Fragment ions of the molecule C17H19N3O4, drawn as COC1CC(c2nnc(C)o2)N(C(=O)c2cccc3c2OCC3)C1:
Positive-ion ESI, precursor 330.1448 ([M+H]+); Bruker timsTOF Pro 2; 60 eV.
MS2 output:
65.039 / 23 | 91.055 / 733 | 119.050 / 93 | 147.044 / 1000.
